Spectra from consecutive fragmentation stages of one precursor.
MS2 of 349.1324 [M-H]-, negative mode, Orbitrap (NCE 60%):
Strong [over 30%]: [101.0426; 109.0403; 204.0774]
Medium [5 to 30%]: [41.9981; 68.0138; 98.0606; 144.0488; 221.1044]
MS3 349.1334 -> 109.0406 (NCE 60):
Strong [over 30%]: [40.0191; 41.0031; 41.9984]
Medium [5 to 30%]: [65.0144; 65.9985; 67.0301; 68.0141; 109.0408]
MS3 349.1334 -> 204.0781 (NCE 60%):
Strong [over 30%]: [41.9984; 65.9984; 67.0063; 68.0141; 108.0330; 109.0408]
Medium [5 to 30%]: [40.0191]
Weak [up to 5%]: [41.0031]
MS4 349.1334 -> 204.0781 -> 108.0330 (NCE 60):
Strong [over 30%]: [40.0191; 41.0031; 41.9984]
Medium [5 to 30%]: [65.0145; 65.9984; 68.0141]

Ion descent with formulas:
C16H21N4O3S- -(C11H16N2O2S)-> C5H5N2O-
C16H21N4O3S- -(C6H11NOS)-> C10H10N3O2- -(C5H6NO)-> C5H4N2O-
FORMULA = C16H22N4O3S
SMILES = Cc1nc(C(=O)N2CCC(NC(=O)C3CCCSC3)C2)cc(=O)[nH]1
